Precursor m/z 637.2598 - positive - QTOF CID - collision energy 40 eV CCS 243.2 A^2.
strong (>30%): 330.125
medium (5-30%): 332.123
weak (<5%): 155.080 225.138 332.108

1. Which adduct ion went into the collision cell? [2M+Na]+
2. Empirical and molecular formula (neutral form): C15H21N3O2S
3. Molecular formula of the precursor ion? C30H42N6NaO4S2+
4. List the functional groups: sulfonamide; benzene ring; pyrazole
5. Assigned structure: CCCCS(=O)(=O)NCc1ccccc1Cn1cccn1
6. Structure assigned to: N-({2-[(1H-pyrazol-1-yl)methyl]phenyl}methyl)butane-1-sulfonamide
